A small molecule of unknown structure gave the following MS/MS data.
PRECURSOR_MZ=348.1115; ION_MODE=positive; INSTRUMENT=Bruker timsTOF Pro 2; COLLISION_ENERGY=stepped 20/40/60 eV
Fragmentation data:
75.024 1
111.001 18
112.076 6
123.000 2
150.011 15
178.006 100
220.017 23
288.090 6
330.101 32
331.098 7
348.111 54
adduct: [M+H]+
formula: C17H18ClN3O3
groups: amide, lactam, benzene ring, aryl chloride
smiles: Cc1onc(-c2cccc(Cl)c2)c1C(=O)NCC1CCCC(=O)N1
